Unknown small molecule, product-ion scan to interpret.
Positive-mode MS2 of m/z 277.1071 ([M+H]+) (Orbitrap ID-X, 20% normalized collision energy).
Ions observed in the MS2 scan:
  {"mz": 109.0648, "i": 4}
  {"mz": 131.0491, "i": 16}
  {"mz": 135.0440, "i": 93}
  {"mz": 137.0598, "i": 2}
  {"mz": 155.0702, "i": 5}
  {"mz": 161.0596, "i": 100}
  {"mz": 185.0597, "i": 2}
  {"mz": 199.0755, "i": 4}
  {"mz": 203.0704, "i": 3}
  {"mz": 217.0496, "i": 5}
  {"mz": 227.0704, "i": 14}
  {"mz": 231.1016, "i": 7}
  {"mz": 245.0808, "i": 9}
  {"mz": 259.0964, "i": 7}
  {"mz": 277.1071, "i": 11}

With [M+H]+ as the ion type, we get M = 277.1071 - 1.0073 = 276.0998.
My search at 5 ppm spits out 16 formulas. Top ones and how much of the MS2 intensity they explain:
C15H16O5 +0.2 ppm, 95%
C13H18F2O2S +1.0 ppm, 55%
C9H17N4O4P +3.9 ppm, 81%
Assigned: C15H16O5; ppm error +0.2; rings + double bonds 8.
Interpreting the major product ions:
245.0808 C14H13O4+, loss of methanol (CH4O)
227.0704 C14H11O3+, loss of CH6O2
161.0596 C10H9O2+, loss of C5H8O3
135.0440 C8H7O2+, loss of C7H10O3; methylenedioxybenzyl or methoxybenzoyl
131.0491 C9H7O+, loss of C6H10O4
Pathway/superclass/class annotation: Shikimates and Phenylpropanoids > Styrylpyrones > Kavalactones and derivatives
Dominant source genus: Piper
Final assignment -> Dihydromethysticin, C15H16O5, c1cc(CCC2CC(OC)=CC(=O)O2)cc2c1OCO2
